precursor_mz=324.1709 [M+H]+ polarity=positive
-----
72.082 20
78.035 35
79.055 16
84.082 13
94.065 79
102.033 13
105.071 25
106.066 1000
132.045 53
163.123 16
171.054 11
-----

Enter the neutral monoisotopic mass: 323.1634
Elemental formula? C19H21N3O2
Interpreted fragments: 132.045 C8H6NO+, 106.066 C7H8N+, 94.065 C6H8N+
Predicted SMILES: C(CC)N(CCc1ccccn1)C(=O)COc1ccc(C#N)cc1
Best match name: 2-(4-cyanophenoxy)-N-propyl-N-[2-(pyridin-2-yl)ethyl]acetamide
Instrument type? Bruker timsTOF Pro 2
Which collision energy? 40 eV
CCS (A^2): 176.7
